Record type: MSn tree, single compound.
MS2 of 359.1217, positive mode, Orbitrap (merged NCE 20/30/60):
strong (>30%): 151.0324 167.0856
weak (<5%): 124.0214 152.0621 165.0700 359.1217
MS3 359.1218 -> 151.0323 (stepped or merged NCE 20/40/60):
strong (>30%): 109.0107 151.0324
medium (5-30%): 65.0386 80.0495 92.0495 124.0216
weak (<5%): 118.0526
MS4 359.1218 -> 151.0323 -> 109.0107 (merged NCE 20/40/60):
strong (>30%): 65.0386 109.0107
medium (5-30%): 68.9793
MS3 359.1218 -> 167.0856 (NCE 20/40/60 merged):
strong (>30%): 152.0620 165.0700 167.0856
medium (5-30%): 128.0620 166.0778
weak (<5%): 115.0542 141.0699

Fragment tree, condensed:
C22H19N2OS+ -(C15H12O)-> C7H7N2S+ -(CH2N2)-> C6H5S+
C22H19N2OS+ -(C9H8N2OS)-> C13H11+
Question: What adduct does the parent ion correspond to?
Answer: [M+H]+
Question: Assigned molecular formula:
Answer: C22H18N2OS
Question: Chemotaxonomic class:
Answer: Benzene and substituted derivatives / Diphenylmethanes
Question: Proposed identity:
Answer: IGS-1.76
Question: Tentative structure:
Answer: O=C(CC(c1ccccc1)c1ccccc1)Nc1nc2ccccc2s1
